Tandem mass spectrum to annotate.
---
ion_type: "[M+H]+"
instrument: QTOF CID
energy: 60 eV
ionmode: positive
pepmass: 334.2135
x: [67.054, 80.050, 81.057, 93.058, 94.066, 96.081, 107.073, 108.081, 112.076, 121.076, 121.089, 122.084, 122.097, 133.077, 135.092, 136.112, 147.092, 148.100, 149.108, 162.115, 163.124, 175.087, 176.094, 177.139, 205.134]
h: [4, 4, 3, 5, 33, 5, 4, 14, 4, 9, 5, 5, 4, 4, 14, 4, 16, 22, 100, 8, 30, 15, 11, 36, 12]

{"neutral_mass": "333.2052", "precursor_ion": "C18H28N3O3+", "fragments": "177.139 C11H17N2+; 163.124 C10H15N2+; 149.108 C9H13N2+; 148.100 C9H12N2+; 94.066 C6H8N+", "formula": "C18H27N3O3", "rdbe": "7", "groups": "carboxylic acid; amide; pyrimidine", "smiles": "CCC(C)c1nc(C)c(CC(=O)NC2CCC(C(=O)O)C2)c(C)n1"}
